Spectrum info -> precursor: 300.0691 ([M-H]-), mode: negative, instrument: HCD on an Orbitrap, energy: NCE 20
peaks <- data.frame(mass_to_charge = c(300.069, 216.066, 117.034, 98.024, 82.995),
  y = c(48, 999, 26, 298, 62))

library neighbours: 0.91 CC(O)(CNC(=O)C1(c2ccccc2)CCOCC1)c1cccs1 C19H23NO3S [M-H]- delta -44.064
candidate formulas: C11H16ClN5OS (-0.1 ppm), C14H17F2NS2 (-2.2 ppm), C16H15NO3S (-2.9 ppm), C16H12FNO4 (+4.5 ppm); 23 CHNOPSFCl formulas within 5 ppm
formula: C16H15NO3S
smiles: CC(O)(CNC(=O)c1cc2ccccc2o1)c1cccs1
